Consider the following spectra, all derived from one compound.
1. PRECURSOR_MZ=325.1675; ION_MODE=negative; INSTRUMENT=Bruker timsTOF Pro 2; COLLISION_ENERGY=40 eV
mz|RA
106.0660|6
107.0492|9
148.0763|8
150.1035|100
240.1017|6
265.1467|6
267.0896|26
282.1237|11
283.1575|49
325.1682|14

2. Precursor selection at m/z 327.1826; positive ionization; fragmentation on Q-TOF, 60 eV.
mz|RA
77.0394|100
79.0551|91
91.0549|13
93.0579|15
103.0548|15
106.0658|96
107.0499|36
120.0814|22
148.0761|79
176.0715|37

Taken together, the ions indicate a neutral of 326.1748 from 325.1675 as [M-H]-, 326.1753 from 327.1826 as [M+H]+.
{"formula": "C18H22N4O2", "fragments": "from the [M-H]- precursor, 283.1575 C16H19N4O-, 282.1237 C16H16N3O2-, 267.0896 C14H11N4O2-, 150.1035 C8H12N3-, 148.0763 C9H10NO-", "smiles": "CC(=O)Nc1cc(C(=O)Nc2cnc(CC(C)C)nc2)ccc1C", "name": "3-acetamido-4-methyl-N-[2-(2-methylpropyl)pyrimidin-5-yl]benzamide"}
